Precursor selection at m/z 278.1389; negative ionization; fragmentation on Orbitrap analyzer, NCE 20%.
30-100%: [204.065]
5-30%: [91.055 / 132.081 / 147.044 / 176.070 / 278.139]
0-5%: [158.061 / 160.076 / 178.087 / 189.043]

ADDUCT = [M-H]-
FORMULA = C15H21NO4
SMILES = CN(C(=O)OC(C)(C)C)C(Cc1ccccc1)C(=O)O
NAME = Boc-N-Me-Phe-OH
